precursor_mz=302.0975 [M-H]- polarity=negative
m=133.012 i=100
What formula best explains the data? C15H17N3O2S. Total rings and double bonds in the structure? 9. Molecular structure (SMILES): CC(=O)NCCNC(=O)c1sc(C)nc1-c1ccccc1. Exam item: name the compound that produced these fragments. N-{2-[(2-methyl-4-phenyl-1,3-thiazol-5-yl)formamido]ethyl}acetamide. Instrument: Bruker timsTOF Pro 2. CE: 40 eV. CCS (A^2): 174.7.
